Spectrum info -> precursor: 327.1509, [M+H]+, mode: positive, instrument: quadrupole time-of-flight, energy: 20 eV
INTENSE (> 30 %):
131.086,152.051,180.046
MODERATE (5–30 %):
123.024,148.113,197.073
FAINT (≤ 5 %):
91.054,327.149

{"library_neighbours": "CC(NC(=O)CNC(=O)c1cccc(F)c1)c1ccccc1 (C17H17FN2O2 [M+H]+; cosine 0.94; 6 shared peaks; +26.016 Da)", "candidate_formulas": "C19H19FN2O2 (+1.7 ppm), C12H27N2O4PS (+2.2 ppm), C13H21F3N2O4 (-5.3 ppm), C9H23N6O5P (-9.6 ppm); 42 CHNOPSFCl formulas within 10 ppm", "formula": "C19H19FN2O2", "fragments": "180.046 C9H7FNO2+; 152.051 C8H7FNO+; 131.086 C10H11+", "smiles": "CC1(NC(=O)CNC(=O)c2cccc(F)c2)Cc2ccccc2C1"}
